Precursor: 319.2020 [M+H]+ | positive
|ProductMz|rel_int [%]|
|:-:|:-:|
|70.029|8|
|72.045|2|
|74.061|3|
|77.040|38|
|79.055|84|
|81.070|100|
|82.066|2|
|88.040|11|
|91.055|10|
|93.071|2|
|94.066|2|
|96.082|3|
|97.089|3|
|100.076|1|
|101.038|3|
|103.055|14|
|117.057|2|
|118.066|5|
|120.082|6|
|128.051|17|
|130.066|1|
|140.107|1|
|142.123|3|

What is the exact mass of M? 318.1943. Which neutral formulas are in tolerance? C11H26N8OS (-1.0 ppm), C18H26N2O3 (+1.2 ppm), C17H31ClO3 (-4.6 ppm), C16H23FN6 (-6.6 ppm), C14H22N8O (+9.6 ppm); 17 CHNOPSFCl formulas within 10 ppm. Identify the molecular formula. C18H26N2O3. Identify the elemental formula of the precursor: C18H27N2O3+. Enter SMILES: COC(CNC(=O)N1CCOCC2(CCC2)C1)c1ccccc1. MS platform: Bruker timsTOF Pro 2. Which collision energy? 60 eV. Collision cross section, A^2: 175.8.
